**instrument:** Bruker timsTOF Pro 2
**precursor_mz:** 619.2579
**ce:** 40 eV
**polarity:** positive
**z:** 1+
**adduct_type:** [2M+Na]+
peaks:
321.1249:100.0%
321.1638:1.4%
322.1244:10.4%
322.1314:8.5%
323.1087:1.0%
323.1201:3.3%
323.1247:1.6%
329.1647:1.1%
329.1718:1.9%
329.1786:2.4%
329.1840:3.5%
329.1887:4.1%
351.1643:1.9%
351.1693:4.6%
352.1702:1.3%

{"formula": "C14H22N2O3S"}
